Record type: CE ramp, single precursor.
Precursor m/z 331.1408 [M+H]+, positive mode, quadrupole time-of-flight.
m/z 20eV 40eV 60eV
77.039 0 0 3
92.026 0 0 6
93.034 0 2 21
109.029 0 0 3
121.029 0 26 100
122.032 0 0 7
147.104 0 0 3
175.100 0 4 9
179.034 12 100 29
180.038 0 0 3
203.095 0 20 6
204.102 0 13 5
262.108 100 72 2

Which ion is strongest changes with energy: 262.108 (C14H16NO4+) at the low end, 121.029 (C7H5O2+) at the high end.
1. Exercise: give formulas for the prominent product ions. 262.108 C14H16NO4+, 204.102 C12H14NO2+, 203.095 C10H11N4O+, 179.034 C9H7O4+, 121.029 C7H5O2+, 93.034 C6H5O+
2. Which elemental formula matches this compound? C16H18N4O4
3. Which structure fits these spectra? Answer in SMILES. O=C(O)COc1ccc(C(=O)N2CCCC2Cn2cncn2)cc1
4. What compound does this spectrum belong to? 2-(4-{2-[(1H-1,2,4-triazol-1-yl)methyl]pyrrolidine-1-carbonyl}phenoxy)acetic acid
